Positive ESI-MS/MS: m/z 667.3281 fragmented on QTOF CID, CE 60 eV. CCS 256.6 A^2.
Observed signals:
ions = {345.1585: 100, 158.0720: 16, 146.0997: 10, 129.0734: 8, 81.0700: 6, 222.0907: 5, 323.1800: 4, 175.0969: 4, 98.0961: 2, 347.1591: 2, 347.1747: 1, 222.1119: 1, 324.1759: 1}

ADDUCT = [2M+Na]+
FORMULA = C17H23FN2O3
GROUPS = amide; benzene ring; aryl fluoride
SMILES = CC(C)(C)C(=O)Nc1ccc(F)c(C(=O)NC2CCCOC2)c1
